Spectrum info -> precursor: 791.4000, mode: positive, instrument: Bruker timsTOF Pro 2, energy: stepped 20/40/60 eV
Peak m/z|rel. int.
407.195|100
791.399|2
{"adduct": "[2M+Na]+", "formula": "C22H28N2O4"}
